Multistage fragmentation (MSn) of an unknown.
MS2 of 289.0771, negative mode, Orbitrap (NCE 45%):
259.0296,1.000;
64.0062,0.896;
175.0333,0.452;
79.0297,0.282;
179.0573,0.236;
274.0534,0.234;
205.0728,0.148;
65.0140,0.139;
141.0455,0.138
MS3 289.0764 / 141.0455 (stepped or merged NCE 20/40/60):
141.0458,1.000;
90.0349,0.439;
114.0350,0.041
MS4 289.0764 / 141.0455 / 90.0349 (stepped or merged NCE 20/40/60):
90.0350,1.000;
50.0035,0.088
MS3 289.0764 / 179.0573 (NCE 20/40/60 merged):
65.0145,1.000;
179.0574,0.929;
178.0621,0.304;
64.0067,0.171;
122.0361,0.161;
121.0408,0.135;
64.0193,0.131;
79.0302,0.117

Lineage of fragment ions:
C13H13N4O2S-, minus C6H6S gives C7H7N4O2-
ADDUCT: [M-H]-
FORMULA: C13H14N4O2S
SMILES: CC(Nc1c(C#N)c(=O)n(C)c(=O)n1C)c1ccsc1
